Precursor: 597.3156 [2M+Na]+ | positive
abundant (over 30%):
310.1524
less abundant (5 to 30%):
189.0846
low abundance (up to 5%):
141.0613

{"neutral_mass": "287.1634", "formula": "C16H21N3O2", "precursor_ion": "C32H42N6NaO4+", "instrument": "Bruker timsTOF Pro 2", "collision_energy": "60 eV", "ccs": "229.0"}
